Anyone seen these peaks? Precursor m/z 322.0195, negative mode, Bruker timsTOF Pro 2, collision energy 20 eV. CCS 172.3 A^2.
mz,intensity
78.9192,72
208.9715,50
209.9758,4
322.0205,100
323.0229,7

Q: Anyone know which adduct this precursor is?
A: [M-H]-
Q: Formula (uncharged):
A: C13H14BrN3O2
Q: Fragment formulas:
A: 78.9192 Br-
Q: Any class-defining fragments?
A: 78.9192 = bromide
Q: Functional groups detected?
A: amide; pyridine; aryl bromide
Q: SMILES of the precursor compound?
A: Cc1cnc(NC(=O)c2cc(C(C)C)no2)c(Br)c1
